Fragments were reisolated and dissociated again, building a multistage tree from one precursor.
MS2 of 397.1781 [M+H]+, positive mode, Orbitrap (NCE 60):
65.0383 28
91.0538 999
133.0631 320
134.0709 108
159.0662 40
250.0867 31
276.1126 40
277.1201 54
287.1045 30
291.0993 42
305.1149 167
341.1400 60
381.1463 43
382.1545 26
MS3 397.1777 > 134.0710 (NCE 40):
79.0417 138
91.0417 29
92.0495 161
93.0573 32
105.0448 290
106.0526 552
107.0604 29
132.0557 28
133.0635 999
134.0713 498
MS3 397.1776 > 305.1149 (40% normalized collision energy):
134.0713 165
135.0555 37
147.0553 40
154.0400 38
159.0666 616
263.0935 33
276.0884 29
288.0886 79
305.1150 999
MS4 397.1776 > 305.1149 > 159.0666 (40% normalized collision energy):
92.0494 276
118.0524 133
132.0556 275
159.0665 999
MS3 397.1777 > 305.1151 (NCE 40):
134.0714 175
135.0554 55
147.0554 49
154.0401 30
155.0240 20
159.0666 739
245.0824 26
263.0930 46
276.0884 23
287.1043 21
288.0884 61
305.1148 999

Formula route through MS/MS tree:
C23H21N6O+ -(C16H13N3O)-> C7H8N3+
C23H21N6O+ -(C7H8)-> C16H13N6O+
C23H21N6O+ -(C7H8)-> C16H13N6O+
- Chemical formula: C23H20N6O
- Top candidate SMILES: COc1cccc2c(NCc3ccccc3)nc(-n3c(N)nc4ccccc43)nc12
